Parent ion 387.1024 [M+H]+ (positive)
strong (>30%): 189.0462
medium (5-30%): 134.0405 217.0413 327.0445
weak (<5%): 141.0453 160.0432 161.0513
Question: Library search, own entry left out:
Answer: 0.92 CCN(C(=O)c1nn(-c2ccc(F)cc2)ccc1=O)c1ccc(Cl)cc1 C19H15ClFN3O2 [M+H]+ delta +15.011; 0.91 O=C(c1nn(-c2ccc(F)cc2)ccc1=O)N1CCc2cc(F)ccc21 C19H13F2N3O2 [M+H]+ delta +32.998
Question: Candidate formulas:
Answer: C19H16ClFN4O2 (+1.4 ppm), C8H22F3N6O2PS2 (+4.1 ppm), C12H21ClFN4O5P (+7.5 ppm), C18H24Cl2N2OS (-9.1 ppm); 182 CHNOPSFCl formulas within 10 ppm
Question: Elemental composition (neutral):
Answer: C19H16ClFN4O2
Question: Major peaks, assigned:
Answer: 327.0445 C16H9ClFN4O+, 161.0513 C9H6FN2+
Question: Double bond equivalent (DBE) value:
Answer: 13
Question: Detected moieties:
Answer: amide, benzene ring, pyridine, aryl fluoride, aryl chloride
Question: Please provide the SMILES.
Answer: O=C(c1nn(-c2ccc(F)cc2)ccc1=O)N(c1ccc(Cl)cn1)C(C)C
Question: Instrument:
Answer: Bruker timsTOF Pro 2
Question: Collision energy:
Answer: 40 eV
Question: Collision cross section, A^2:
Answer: 180.6
